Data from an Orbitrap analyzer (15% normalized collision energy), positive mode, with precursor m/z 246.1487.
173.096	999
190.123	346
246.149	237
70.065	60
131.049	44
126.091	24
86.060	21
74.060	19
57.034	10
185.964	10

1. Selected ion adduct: [M+H]+
2. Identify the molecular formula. C15H19NO2
3. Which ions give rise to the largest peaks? 190.123 C12H16NO+; 173.096 C12H13O+; 70.065 C4H8N+
4. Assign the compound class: Organoheterocyclic compounds > Coumarans
5. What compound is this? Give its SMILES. C(C)C(=O)NCC1CC1c1cccc2c1CCO2
6. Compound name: Tasimelteon
